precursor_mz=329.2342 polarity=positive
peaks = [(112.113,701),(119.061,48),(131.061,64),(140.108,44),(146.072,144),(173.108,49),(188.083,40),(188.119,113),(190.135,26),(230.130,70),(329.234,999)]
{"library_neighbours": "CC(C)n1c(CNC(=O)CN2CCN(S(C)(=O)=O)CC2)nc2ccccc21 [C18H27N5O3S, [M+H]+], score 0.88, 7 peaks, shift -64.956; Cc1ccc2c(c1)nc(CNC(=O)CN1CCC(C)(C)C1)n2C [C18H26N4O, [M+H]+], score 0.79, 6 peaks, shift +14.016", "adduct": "[M+H]+", "candidate_formulas": "C19H28N4O (+1.9 ppm), C17H33N2O2P (-3.2 ppm), C19H36S2 (+3.3 ppm), C13H30F2N4O3 (-5.1 ppm), C14H28F4N4 (+5.8 ppm); 13 CHNOPSFCl formulas within 10 ppm", "formula": "C19H28N4O", "fragments": "230.130 C13H16N3O+; 188.119 C11H14N3+; 146.072 C8H8N3+; 131.061 C8H7N2+; 112.113 C7H14N+", "smiles": "C1(C)CCN(CC(=O)NCc2nc3ccccc3n2C(C)C)CC1", "instrument": "Bruker timsTOF Pro 2", "collision_energy": "stepped 20/40/60 eV", "ccs": "186.8"}
